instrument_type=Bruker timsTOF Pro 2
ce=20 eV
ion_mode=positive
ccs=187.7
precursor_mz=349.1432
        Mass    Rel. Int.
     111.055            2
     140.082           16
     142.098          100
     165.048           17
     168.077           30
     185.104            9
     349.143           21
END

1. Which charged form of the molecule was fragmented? [M+H]+
2. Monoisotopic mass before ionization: 348.1353
3. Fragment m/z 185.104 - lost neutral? C10H9Cl
4. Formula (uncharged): C17H21ClN4O2
5. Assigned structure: O=C(NC1CC(c2ccc(Cl)cc2)C1)N1CCN2C(=O)NCC2C1
